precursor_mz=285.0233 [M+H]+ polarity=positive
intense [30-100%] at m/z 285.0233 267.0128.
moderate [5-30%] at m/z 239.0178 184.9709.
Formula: C11H13BrN2O2
Fragments: 267.0128 C11H12BrN2O+; 239.0178 C10H12BrN2+; 184.9709 C6H6BrN2+
Smiles: O=C(O)C1CCN(c2cccc(Br)n2)CC1
Instrument: Orbitrap ID-X
Collision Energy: NCE 20%
